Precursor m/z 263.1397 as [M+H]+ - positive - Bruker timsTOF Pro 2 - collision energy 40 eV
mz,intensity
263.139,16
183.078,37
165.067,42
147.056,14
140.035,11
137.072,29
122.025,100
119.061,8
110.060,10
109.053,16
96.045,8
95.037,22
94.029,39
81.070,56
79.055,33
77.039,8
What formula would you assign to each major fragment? 183.078 C8H11N2O3+, 165.067 C8H9N2O2+, 137.072 C7H9N2O+, 122.025 C6H4NO2+, 95.037 C5H5NO+, 94.029 C5H4NO+, 81.070 C6H9+, 79.055 C6H7+. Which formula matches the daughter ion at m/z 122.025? C6H4NO2+. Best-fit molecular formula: C14H18N2O3. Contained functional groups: amide; pyridine; morpholine. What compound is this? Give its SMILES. C1COCC2(CCCC2)N1C(=O)c1cc[nH]c(=O)c1.
